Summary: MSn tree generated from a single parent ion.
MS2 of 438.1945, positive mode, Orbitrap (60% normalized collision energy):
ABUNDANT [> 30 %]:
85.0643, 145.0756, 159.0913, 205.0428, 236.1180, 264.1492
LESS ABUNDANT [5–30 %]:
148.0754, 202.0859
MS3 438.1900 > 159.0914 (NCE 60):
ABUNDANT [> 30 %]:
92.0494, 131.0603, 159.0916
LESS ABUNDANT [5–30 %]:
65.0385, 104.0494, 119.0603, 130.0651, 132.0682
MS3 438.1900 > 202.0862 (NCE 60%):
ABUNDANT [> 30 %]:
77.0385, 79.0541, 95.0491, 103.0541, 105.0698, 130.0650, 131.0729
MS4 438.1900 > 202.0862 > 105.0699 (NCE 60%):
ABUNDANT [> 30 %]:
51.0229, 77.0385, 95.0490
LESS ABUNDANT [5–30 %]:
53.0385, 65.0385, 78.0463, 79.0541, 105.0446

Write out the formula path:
C23H28N5O2S+ -(C13H17N3O2S)-> C10H11N2+
Adduct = [M+H]+
Formula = C23H27N5O2S
Class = Sulfanilides
Smiles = CCCn1c(CCc2cccc(NS(=O)(=O)c3cnn(CC)c3)c2)nc2ccccc21
Name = 1-ETHYL-N-{3-[2-(1-PROPYL-1H-1,3-BENZODIAZOL-2-YL)ETHYL]PHENYL}-1H-PYRAZOLE-4-SULFONAMIDE
